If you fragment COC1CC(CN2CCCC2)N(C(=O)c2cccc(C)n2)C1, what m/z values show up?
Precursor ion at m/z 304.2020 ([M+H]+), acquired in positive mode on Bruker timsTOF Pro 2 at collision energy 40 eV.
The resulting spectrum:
strong (>30%): 92.0503 233.1288
medium (5-30%): 120.0453 136.1130 161.0719
weak (<5%): 97.0655 106.0661 108.0818 175.0878 201.1027
CCS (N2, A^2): 174.6
